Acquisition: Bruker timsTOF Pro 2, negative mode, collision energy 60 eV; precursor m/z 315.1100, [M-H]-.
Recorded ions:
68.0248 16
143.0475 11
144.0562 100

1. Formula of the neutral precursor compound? C15H16N4O4
2. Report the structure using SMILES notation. O=C(O)CC1CN(C(=O)c2ccc(-n3cncn3)cc2)CCO1
